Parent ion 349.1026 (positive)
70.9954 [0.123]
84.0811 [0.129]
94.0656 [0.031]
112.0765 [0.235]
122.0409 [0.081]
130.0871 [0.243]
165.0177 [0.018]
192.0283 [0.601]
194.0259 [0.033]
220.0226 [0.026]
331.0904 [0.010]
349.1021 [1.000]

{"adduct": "[M+H]+", "formula": "C17H17FN2O3S", "fragments": "192.0283 C10H7FNS+; 130.0871 C6H12NO2+; 112.0765 C6H10NO+", "smiles": "O=C(O)C1CCN(C(=O)Cc2csc(-c3ccc(F)cc3)n2)CC1", "instrument": "Bruker timsTOF Pro 2", "collision_energy": "stepped 20/40/60 eV", "ccs": "182.9"}
